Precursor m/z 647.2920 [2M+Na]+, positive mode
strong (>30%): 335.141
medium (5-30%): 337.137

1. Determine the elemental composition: C15H24N2O3S
2. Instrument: Bruker timsTOF Pro 2
3. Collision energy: 20 eV
4. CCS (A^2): 259.6
